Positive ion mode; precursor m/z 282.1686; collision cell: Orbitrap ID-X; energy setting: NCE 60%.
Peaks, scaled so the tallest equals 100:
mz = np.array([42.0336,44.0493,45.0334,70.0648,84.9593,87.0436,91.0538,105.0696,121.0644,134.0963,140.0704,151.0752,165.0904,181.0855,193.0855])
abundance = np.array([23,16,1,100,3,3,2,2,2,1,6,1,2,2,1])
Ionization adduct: [M+H]+
Identify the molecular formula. C15H23NO4
Write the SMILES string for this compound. COc1cc(OC)c(C2CCN(C)CC2O)c(OC)c1
